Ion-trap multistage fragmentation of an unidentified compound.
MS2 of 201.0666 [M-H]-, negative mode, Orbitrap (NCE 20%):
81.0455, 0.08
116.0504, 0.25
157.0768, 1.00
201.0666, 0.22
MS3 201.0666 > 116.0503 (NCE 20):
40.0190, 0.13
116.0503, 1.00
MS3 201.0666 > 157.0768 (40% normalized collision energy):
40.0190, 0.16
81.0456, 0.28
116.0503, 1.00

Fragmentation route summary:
C11H9N2O2- -(CO2)-> C10H9N2-
1. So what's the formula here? C11H10N2O2
2. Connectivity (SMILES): Cc1ccn(-c2cccc(C(=O)O)c2)n1
